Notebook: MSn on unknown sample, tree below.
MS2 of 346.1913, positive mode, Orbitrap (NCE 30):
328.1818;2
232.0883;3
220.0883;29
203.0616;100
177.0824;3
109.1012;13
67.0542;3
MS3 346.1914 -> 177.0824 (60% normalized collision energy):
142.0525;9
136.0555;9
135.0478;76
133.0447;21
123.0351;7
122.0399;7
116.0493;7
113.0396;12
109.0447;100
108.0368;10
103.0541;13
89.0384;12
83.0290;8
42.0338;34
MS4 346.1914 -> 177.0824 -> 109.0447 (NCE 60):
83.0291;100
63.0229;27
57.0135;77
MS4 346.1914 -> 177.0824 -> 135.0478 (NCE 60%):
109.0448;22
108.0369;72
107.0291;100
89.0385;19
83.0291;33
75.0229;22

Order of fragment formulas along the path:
C19H25FN3O2+ -(C9H15NO2)-> C10H10FN2+ -(C2H4N)-> C8H6FN+
Q: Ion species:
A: [M+H]+
Q: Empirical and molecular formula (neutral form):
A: C19H24FN3O2
Q: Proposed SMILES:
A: Cn1cc(-c2ccc(F)c(C(=O)NCC3(C)CCCCC3O)c2)cn1
